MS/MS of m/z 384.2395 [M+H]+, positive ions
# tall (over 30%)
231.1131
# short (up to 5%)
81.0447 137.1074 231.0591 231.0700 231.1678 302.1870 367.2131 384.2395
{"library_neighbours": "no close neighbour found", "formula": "C21H29N5O2", "fragments": "367.2131 C21H27N4O2+, 231.1131 C13H15N2O2+, 137.1074 C8H13N2+", "smiles": "COc1cc(OC)cc(C(NCc2cnn(C(C)(C)C)c2)c2nccn2C)c1", "instrument": "Orbitrap ID-X", "collision_energy": "NCE 15%"}
